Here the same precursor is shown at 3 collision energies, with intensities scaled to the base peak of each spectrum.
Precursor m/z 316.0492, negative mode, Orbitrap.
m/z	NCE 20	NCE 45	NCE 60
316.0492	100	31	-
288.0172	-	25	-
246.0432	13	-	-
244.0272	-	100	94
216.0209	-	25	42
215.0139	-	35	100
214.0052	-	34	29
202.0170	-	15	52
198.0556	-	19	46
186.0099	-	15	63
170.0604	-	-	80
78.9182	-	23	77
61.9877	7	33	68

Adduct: [M-H]-
Fragments: 288.0172 C13H7ClN3O3-; 246.0432 C12H9ClN3O-; 244.0272 C12H7ClN3O-; 216.0209 C13H2N3O-
Formula: C15H12ClN3O3
Smiles: CCOC(=O)c1cnc2cc(-c3ccccc3Cl)[nH]n2c1=O
